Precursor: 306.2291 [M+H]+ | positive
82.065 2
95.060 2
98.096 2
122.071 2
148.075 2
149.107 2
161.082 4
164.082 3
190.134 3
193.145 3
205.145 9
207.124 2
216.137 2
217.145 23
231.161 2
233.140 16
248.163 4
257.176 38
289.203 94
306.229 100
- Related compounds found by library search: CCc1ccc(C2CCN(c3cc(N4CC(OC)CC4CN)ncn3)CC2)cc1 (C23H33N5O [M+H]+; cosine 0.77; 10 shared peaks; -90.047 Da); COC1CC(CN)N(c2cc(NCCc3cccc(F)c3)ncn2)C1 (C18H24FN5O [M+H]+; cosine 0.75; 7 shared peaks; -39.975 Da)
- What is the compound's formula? C16H27N5O
- Precursor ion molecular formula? C16H28N5O+
- Top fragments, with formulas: 289.203 C16H25N4O+; 257.176 C15H21N4+; 233.140 C12H17N4O+; 217.145 C12H17N4+; 205.145 C11H17N4+
- Which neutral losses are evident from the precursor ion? H3N (ammonia) to 289.203
- Translate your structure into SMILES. COC1CC(CN)N(c2cc(N3CCC(C)CC3)ncn2)C1
- Proposed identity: 1-[(2S,4S)-4-methoxy-1-[6-(4-methylpiperidin-1-yl)pyrimidin-4-yl]pyrrolidin-2-yl]methanamine
- Instrument: Orbitrap ID-X, MSn scans merged into one pseudo-MS2
- Which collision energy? NCE 20/40/45/60 merged
